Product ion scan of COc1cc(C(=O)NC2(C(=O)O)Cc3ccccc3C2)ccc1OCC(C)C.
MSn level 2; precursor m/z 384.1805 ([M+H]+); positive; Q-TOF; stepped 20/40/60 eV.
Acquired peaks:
>30%: 151.040 207.103
5-30%: 123.045 108.021
<5%: 77.040
CCS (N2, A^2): 293.8
